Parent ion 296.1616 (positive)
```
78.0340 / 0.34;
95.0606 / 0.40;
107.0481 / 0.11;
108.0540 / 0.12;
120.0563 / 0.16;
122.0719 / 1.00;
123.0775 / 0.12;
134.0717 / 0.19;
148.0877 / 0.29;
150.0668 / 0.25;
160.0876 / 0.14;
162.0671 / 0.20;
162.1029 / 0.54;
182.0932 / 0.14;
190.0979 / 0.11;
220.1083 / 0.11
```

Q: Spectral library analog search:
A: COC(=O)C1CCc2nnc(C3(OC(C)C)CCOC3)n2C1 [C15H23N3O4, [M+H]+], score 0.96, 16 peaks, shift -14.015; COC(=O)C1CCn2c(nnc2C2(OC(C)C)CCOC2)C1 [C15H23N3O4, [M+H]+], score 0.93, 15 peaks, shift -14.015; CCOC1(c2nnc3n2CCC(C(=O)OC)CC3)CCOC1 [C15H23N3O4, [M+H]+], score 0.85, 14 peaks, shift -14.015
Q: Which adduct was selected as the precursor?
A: [M+H]+
Q: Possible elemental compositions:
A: C17H20F3N (-1.6 ppm), C12H26FN3S2 (-3.0 ppm), C14H21N3O4 (+3.8 ppm), C12H18FN7O (-4.6 ppm); 20 CHNOPSFCl formulas within 10 ppm
Q: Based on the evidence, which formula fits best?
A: C14H21N3O4
Q: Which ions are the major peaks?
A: 162.1029 C9H12N3+; 148.0877 C8H10N3+; 122.0719 C6H8N3+
Q: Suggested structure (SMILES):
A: CCOC1(c2nnc3n2CC(C(=O)OC)CC3)CCOC1
Q: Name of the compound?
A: methyl 3-(3-ethoxyoxolan-3-yl)-5H,6H,7H,8H-[1,2,4]triazolo[4,3-a]pyridine-6-carboxylate
Q: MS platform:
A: Bruker timsTOF Pro 2
Q: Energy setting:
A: 60 eV
Q: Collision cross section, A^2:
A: 164.2
